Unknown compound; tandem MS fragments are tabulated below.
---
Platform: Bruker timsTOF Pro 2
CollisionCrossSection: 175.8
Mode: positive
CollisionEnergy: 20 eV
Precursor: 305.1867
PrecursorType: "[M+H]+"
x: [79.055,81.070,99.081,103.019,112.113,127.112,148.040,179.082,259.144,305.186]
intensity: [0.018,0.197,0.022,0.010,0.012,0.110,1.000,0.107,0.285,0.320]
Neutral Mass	304.1787
Formula	C17H24N2O3
Rdbe	7
Groups	amide, benzene ring
Smiles	CCOC1CC(N(C)C(=O)c2ccc(C(N)=O)cc2)C1(C)C
